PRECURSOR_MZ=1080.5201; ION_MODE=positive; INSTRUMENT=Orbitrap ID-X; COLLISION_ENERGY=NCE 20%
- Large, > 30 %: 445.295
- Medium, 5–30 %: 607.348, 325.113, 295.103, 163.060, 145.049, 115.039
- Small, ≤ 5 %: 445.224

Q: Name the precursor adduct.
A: [M+NH4]+
Q: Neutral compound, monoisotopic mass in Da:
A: 1062.4883
Q: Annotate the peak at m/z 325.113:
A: C12H21O10+
Q: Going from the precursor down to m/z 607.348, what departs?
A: C17H31NO14
Q: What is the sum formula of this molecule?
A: C50H78O24
Q: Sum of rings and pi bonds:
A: 12
Q: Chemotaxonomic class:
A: Lipids and lipid-like molecules > Steroids and steroid derivatives > Steroidal glycosides
Q: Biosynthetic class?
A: Terpenoids > Steroids > Spirostane steroids
Q: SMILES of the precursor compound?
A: CC1CCC2(OC1)OC1CC3C4CCC5CC(OC6OC(CO)C(OC7OC(CO)C(O)C(OC8OCC(O)C(O)C8O)C7OC7OC(CO)C(O)C(O)C7O)C(O)C6O)C(O)CC5(C)C4=CC(=O)C3(C)C1C2C
Q: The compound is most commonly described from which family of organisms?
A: Asparagaceae
